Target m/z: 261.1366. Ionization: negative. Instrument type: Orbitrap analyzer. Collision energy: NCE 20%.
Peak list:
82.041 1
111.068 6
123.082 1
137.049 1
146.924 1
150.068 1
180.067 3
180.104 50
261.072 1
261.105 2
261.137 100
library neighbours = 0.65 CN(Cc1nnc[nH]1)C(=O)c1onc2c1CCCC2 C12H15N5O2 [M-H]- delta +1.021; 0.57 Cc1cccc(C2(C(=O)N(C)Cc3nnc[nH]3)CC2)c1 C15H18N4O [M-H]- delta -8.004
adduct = [M-H]-
candidate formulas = C10H19FN4O3 (-0.9 ppm), C13H18N4O2 (+3.4 ppm), C12H23ClN2O2 (-3.5 ppm); 4 CHNOPSFCl formulas within 5 ppm
formula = C13H18N4O2
fragments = 180.104 C10H14NO2-; 111.068 C4H7N4-
smiles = N(C)(Cc1ncn[nH]1)C(=O)c1cc(C(C)C)oc1C
